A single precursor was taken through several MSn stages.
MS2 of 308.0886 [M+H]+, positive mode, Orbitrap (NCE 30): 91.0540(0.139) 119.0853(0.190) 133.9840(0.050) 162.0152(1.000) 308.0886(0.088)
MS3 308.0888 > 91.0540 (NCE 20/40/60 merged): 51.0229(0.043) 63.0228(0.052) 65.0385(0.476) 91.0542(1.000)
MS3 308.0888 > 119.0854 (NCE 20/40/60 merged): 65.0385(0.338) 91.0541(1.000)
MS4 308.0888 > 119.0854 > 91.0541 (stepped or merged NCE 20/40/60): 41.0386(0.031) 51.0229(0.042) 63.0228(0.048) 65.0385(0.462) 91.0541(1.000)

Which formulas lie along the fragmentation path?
C14H18N3OS2+ -(C7H11N3OS2)-> C7H7+
C14H18N3OS2+ -(C5H7N3OS2)-> C9H11+ -(C2H4)-> C7H7+
From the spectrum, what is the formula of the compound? C14H17N3OS2. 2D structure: CCSc1nnc(NC(=O)C(CC)c2ccccc2)s1.
